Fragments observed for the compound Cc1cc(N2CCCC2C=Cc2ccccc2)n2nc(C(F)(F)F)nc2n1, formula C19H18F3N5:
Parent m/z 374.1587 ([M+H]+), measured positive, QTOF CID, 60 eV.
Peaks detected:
**> 30 %** 91.0550 [C7H7+] 115.0548 [C9H7+] 128.0626 129.0702 [C10H9+]
**5–30 %** 77.0394 [C6H5+] 127.0548 [C10H7+] 141.0707 [C11H9+] 142.0778
**≤ 5 %** 65.0394 [C5H5+] 79.0550 [C6H7+]
Collision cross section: 191.6
